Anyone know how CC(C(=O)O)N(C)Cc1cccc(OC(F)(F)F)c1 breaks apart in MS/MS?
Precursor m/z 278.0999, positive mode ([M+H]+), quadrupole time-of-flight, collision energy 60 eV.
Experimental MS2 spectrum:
83.0295,100
109.0452,89
68.9950,41 "CF3+"
175.0366,22 "C8H6F3O+"
78.0467,11 "C6H6+"
89.0389,10 "C7H5+"
106.0411,3 "C7H6O+"
127.0359,3 "C7H5F2+"
Collision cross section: 158.0
